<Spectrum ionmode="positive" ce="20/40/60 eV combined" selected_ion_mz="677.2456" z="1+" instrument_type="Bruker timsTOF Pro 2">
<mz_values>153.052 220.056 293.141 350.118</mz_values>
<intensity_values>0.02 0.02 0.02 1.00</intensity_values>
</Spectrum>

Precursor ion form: [2M+Na]+
What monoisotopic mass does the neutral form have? 327.1282
Empirical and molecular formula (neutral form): C16H19F2NO4
Write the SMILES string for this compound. C(c1ccc(F)c(F)c1)N(CCC(=O)O)C(=O)C1CCCOC1
